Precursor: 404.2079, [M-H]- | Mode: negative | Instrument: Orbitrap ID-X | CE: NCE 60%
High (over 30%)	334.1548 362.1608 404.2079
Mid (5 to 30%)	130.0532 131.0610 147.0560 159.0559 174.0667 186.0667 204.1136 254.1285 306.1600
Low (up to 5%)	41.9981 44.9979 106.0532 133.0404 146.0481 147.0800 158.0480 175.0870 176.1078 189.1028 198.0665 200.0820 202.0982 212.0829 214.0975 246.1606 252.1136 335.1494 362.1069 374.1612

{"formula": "C23H27N5O2", "smiles": "Cc1nc2ccc(C(=O)N3CCC4(CC3)CC(=O)c3c(cnn3C(C)C)C4)cc2[nH]1"}
